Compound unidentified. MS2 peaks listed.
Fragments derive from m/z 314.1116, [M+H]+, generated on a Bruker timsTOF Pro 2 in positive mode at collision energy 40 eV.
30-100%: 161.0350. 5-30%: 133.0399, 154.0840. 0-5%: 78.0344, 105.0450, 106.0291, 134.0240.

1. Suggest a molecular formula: C14H14F3N3O2
2. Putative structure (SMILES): CC1(CC(F)(F)F)CN(C(=O)c2c[nH]nc2-c2ccoc2)C1
